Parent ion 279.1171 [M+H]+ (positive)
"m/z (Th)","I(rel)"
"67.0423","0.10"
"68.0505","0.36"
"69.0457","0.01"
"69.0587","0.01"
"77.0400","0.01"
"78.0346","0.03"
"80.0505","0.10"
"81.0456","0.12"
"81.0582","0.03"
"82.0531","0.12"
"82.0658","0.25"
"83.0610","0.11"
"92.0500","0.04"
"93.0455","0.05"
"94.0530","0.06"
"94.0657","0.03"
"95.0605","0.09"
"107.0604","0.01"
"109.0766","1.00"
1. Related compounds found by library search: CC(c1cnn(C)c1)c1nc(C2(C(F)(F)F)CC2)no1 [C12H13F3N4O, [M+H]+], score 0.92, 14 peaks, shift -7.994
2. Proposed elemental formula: C14H18N2O2S
3. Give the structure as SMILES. C(Cc1cnn(C)c1)S(=O)(=O)c1ccc(C)c(C)c1
4. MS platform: Bruker timsTOF Pro 2
5. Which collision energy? 60 eV
6. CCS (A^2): 169.6
